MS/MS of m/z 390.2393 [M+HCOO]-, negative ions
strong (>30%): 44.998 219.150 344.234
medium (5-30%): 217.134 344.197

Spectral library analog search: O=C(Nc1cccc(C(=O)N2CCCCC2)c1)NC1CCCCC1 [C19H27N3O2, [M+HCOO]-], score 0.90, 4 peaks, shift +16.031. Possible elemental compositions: C10H29F2N9O2 (-0.4 ppm), C15H32ClN7 (+0.9 ppm), C20H31N3O2 (-1.5 ppm), C15H31F4N3O (+2.2 ppm), C13H31N9S (-3.5 ppm); 7 CHNOPSFCl formulas within 5 ppm. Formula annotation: C20H31N3O2. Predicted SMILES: CCCN(CCC)C(=O)c1ccc(NC(=O)NC2CCCCC2)cc1. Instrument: Orbitrap ID-X. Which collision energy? 20% (normalized).
